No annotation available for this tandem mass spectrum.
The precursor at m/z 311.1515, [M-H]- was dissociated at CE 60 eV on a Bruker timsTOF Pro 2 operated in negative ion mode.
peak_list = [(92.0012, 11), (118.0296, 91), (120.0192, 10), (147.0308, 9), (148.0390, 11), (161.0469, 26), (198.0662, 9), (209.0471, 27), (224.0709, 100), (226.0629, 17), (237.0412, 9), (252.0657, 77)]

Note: [M-H]- assumed; M = 311.1515 + 1.0073 = 312.1588 Da.
formula_candidates=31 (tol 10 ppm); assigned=C17H20N4O2; error=+0.5 ppm; rdbe=10
Sub-formulas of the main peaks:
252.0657 C13H8N4O2-, loss of C4H11
161.0469 C7H5N4O-, loss of C10H14O
147.0308 C6H3N4O-, loss of C11H16O
120.0192 C5H2N3O-, loss of C12H17NO
Which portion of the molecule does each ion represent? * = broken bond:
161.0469 *C(*)Nc1ncnc2onc(C)c12
147.0308 *Nc1ncnc2onc(C)c12
120.0192 *c1ncnc2onc(*)c12
Compound: COc1ccc(C(Nc2ncnc3onc(C)c23)C(C)C)cc1; Formula: C17H20N4O2
